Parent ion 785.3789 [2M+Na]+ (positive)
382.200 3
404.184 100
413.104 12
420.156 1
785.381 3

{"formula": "C23H27NO4", "instrument": "Bruker timsTOF Pro 2", "collision_energy": "20/40/60 eV combined", "ccs": "277.5"}
